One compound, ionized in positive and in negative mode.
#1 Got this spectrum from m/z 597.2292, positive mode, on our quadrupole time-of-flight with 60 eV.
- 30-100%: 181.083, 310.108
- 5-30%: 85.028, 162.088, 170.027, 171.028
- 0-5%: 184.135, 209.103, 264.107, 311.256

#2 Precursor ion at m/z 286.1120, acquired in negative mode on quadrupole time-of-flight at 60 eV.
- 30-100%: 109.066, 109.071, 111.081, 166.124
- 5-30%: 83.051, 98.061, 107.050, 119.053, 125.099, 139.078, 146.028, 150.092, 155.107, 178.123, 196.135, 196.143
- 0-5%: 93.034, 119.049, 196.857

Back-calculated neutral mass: 287.1200 from 597.2292 as [2M+Na]+, 287.1193 from 286.1120 as [M-H]-.
Formula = C13H21NO4S
Fragments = from the [M-H]- precursor, 166.124 C10H16NO-; 139.078 C8H11O2-; 111.081 C7H11O-; 109.066 C7H9O-; 107.050 C7H7O-
Smiles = C1CC(NC(=O)CCC2CCCCO2)(C(=O)O)CS1
Name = 3-[3-(oxan-2-yl)propanamido]thiolane-3-carboxylic acid
